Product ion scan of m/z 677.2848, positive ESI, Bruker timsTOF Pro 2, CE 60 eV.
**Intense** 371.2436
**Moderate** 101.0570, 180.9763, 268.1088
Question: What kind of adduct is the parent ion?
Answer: [2M+Na]+
Question: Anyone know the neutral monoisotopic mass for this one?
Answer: 327.1471
Question: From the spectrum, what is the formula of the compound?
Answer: C19H21NO4
Question: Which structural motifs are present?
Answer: carboxylic acid; amide; benzene ring; piperidine; furan
Question: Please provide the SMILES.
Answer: C1(C)CCN(C(=O)Cc2ccc(C(=O)O)cc2)C(c2ccco2)C1
Question: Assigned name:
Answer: 4-{2-[2-(furan-2-yl)-4-methylpiperidin-1-yl]-2-oxoethyl}benzoic acid
